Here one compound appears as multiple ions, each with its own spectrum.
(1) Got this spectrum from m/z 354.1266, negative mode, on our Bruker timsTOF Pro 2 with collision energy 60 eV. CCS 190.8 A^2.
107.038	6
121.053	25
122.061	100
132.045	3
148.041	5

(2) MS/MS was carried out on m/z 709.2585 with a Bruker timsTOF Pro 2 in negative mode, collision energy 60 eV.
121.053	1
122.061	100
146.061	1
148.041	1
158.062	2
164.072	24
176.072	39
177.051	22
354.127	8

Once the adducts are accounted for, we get 355.1339 from 354.1266 as [M-H]-; 355.1329 from 709.2585 as [2M-H]-.
Anyone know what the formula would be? C19H18FN3O3
Interpreted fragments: from the [M-H]- precursor, 148.041 C8H6NO2-, 132.045 C8H6NO-, 122.061 C7H8NO-, 121.053 C7H7NO-, 107.038 C6H5NO-
Output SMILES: Cc1ccc(NC(=O)CCCc2nc(-c3ccc(F)cc3)no2)c(O)c1
